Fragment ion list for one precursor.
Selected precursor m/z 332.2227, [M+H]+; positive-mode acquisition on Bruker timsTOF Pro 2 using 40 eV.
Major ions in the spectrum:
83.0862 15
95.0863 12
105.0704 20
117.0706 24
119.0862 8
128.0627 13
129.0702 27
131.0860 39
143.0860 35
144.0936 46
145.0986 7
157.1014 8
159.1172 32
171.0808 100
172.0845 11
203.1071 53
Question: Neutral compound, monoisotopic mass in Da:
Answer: 331.2147
Question: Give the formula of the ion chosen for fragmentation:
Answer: C20H30NO3+
Question: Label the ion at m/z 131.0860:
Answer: C10H11+
Question: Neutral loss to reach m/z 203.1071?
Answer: C7H15NO
Question: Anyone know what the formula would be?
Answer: C20H29NO3
Question: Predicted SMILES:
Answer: CCC1CC(NCC2CCCc3ccc(C(=O)OC)cc32)CCO1
Question: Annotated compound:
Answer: methyl 8-{[(2-ethyloxan-4-yl)amino]methyl}-5,6,7,8-tetrahydronaphthalene-2-carboxylate
